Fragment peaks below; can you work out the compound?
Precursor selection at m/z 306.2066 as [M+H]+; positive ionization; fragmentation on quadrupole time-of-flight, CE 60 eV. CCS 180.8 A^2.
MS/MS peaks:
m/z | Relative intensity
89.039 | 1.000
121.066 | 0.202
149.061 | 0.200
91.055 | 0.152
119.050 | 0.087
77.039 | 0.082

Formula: C18H27NO3
Smiles: COCc1cccc(C(=O)NCCOC2CCCCC2C)c1
